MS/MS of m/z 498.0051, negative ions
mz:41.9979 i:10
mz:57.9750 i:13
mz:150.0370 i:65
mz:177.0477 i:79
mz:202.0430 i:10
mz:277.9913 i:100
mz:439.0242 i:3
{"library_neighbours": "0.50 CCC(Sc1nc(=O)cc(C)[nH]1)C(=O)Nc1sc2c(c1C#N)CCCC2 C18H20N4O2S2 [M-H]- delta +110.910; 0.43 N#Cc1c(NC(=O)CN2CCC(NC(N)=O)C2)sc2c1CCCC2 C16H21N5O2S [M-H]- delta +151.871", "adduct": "[M-H]-", "formula": "C21H18BrN5OS2", "smiles": "N#Cc1c(NC(=S)NC(=O)c2ccc(Cn3cc(Br)cn3)cc2)sc2c1CCCC2", "instrument": "Orbitrap ID-X", "collision_energy": "NCE 30%"}
